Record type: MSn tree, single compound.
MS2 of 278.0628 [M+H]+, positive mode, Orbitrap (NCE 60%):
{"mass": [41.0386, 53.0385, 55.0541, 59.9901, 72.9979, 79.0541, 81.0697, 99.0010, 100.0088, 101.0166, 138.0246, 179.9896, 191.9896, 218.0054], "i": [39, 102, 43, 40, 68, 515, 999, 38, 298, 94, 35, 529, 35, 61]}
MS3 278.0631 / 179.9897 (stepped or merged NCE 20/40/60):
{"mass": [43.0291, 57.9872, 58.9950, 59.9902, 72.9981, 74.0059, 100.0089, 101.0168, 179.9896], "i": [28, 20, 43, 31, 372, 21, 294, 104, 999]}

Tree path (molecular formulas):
C9H16N3O3S2+, minus C6H10O gives C3H6N3O2S2+
{"formula": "C9H15N3O3S2", "smiles": "NS(=O)(=O)c1cnc(NC2CCCC(O)C2)s1"}
